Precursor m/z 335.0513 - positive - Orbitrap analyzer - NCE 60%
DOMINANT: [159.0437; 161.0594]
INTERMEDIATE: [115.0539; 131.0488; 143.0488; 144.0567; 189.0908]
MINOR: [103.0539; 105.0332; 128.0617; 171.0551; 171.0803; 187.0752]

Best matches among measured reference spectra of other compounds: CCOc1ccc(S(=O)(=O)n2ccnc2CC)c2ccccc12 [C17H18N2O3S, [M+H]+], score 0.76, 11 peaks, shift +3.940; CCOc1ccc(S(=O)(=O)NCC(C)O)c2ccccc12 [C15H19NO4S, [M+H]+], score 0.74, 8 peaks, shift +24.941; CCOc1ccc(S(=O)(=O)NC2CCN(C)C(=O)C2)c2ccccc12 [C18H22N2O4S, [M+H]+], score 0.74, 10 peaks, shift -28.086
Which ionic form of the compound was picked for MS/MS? [M+H]+
Based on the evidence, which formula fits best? C15H14N2O3S2
Exercise: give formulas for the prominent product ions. 171.0803 C12H11O+; 144.0567 C10H8O+; 143.0488 C10H7O+; 115.0539 C9H7+
Structure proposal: CCOc1ccc(S(=O)(=O)Nc2nccs2)c2ccccc12
